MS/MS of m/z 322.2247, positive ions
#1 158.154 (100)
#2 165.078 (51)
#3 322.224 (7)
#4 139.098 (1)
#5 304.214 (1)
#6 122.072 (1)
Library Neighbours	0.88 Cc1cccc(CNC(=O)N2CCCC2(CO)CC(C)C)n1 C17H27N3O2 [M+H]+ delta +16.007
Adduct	[M+H]+
Formula	C16H27N5O2
Fragments	165.078 C7H9N4O+, 158.154 C9H20NO+
Smiles	CC(O)CN(C(=O)NCc1nnc2n1CCC2)C1CCCCC1
Instrument	Bruker timsTOF Pro 2
Collision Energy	20 eV
Ccs	184.4
